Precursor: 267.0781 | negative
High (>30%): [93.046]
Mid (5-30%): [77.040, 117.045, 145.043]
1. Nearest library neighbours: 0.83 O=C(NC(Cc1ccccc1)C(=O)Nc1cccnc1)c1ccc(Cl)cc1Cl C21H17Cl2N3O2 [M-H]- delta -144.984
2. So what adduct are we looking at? [M-H]-
3. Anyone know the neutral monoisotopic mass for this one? 268.0848
4. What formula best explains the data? C15H12N2O3
5. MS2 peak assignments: 117.045 C7H5N2-, 93.046 C5H5N2-, 77.040 C6H5-
6. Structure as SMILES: O=C1OC(C(=O)Nc2cccnc2)Cc2ccccc21
7. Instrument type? Bruker timsTOF Pro 2
8. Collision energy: 60 eV
9. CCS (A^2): 159.7
